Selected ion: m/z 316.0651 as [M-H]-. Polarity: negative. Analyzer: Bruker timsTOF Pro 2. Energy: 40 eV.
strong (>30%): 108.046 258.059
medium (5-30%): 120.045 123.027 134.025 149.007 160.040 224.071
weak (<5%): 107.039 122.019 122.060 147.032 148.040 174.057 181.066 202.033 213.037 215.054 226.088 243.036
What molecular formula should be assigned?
C16H15NO4S
Give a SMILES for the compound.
O=C(O)COc1cccc(NC(=O)C2CC2c2ccsc2)c1
